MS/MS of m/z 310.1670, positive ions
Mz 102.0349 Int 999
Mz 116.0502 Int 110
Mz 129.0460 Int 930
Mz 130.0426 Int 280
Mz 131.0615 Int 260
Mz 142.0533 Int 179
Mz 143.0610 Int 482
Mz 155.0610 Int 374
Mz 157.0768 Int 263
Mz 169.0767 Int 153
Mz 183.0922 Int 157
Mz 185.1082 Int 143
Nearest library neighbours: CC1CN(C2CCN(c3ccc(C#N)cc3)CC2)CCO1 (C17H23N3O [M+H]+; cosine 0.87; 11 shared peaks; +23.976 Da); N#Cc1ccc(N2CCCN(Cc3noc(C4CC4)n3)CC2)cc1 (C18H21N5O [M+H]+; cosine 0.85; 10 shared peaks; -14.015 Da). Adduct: [M+H]+. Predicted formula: C17H19N5O. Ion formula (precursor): C17H20N5O+. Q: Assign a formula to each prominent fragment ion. 183.0922 C12H11N2+, 157.0768 C10H9N2+, 155.0610 C10H7N2+, 143.0610 C9H7N2+, 142.0533 C9H6N2+, 131.0615 C8H7N2+, 129.0460 C8H5N2+, 102.0349 C7H4N+. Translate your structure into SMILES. CNC(=O)c1ccn(C2CCCN(c3ccc(C#N)cc3)C2)n1. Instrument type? Bruker timsTOF Pro 2. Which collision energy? 60 eV. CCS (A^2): 177.9.
